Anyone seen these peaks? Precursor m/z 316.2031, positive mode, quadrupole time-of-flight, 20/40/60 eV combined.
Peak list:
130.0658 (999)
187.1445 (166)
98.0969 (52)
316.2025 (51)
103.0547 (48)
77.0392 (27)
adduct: [M+H]+
neutral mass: 315.1947
precursor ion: C18H26N3O2+
fragments: 187.1445 C9H19N2O2+; 130.0658 C9H8N+; 98.0969 C6H12N+
diagnostic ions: 77.0392 = phenyl
formula: C18H25N3O2
rdbe: 8
groups: tertiary amine, carbamate, benzene ring, indole, piperidine
smiles: CCNC(=O)OCC1CCCCN1Cc1cccc2[nH]ccc12
